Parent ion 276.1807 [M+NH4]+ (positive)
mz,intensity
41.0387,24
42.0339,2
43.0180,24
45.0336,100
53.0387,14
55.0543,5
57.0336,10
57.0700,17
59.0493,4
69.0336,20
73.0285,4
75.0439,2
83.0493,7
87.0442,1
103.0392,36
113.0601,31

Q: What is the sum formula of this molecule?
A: C13H22O5
Q: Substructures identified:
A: ester; alkyne
Q: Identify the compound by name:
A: PROPARGYL-PEG2-CH2CO2TBU
Q: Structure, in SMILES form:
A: C#CCOCCOCCOCC(=O)OC(C)(C)C
Q: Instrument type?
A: Orbitrap ID-X
Q: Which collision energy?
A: 60% (normalized)
